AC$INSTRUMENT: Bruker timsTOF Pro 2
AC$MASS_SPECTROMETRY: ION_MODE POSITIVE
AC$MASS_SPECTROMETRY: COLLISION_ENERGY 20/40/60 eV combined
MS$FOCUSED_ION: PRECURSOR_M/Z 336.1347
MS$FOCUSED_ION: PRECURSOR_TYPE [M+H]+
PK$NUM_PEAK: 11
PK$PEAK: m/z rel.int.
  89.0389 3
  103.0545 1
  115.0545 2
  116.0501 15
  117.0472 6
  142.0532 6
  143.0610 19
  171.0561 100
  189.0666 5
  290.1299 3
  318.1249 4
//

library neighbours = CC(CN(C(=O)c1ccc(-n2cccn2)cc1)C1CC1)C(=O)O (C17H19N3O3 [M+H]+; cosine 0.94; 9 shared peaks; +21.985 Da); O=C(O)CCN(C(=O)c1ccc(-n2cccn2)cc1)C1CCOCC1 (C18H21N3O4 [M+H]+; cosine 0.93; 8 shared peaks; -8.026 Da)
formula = C19H17N3O3
fragments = 318.1249 C19H16N3O2+, 171.0561 C10H7N2O+, 143.0610 C9H7N2+, 142.0532 C9H6N2+, 116.0501 C8H6N+
neutral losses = H2O (water) to 318.1249
groups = carboxylic acid; amide; benzene ring; pyrazole
smiles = c1cc(C(=O)NCC(C(=O)O)c2ccccc2)ccc1-n1cccn1
